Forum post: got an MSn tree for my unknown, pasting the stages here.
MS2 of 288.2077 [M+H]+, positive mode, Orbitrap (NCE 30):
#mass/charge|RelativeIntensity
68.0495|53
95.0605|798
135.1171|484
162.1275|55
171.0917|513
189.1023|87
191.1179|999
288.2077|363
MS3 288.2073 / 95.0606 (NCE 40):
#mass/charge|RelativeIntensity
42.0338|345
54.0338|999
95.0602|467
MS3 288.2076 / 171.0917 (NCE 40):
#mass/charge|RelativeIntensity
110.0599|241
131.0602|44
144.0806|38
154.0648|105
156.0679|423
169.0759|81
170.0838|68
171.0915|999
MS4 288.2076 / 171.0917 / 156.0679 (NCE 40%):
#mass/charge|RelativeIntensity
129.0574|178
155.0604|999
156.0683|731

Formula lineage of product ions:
C17H26N3O+, minus C12H19NO gives C5H7N2+
C17H26N3O+, minus C6H15NO gives C11H11N2+, minus CH3 gives C10H8N2+
1. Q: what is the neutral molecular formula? C17H25N3O
2. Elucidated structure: OC1CC2CN(CC3CCCC3)Cc3cccnc3N2C1
